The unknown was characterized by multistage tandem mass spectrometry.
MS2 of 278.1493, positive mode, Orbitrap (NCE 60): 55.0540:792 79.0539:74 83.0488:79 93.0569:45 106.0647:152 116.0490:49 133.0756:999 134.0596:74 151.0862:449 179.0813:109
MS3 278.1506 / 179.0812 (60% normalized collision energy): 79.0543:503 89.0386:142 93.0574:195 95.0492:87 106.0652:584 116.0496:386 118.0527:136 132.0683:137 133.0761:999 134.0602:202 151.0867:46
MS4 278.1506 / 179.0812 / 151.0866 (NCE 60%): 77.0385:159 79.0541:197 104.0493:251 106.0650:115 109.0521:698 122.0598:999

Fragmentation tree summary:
C14H20N3O3+, minus C5H9NO gives C9H11N2O2+, minus CO gives C8H11N2O+
- By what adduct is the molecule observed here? [M+H]+
- What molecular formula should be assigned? C14H19N3O3
- In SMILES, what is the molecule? CCC(CNC(=O)c1ccc2c(n1)CNCC2)C(=O)O
- What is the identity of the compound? 2-{[(5,6,7,8-tetrahydro-1,7-naphthyridin-2-yl)formamido]methyl}butanoic acid
